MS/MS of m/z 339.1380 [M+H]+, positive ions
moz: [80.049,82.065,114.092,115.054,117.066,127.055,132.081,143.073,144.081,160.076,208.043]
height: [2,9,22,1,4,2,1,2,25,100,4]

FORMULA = C16H22N2O4S
FRAGMENTS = 144.081 C10H10N+; 114.092 C6H12NO+; 82.065 C5H8N+
SMILES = COC1CC(CO)N(S(=O)(=O)c2c(C)n(C)c3ccccc23)C1
INSTRUMENT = Bruker timsTOF Pro 2
COLLISION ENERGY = 40 eV
CCS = 171.6
